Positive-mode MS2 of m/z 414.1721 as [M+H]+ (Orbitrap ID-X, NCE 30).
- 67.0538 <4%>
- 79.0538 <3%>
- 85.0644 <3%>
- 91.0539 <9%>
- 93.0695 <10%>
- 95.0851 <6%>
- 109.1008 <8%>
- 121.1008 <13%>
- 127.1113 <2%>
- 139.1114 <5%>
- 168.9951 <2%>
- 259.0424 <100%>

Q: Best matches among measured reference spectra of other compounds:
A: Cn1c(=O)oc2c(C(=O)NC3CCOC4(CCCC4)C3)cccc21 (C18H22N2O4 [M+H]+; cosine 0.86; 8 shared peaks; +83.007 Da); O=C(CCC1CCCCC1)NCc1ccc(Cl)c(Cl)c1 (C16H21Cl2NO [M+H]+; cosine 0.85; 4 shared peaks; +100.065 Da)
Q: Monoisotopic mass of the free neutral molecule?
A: 413.1661
Q: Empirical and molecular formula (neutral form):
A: C23H27NO4S
Q: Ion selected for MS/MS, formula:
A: C23H28NO4S+
Q: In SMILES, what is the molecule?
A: CC1(CNC(=O)c2cccc(S(=O)(=O)Cc3ccccc3)c2)CCOC1C1CC1
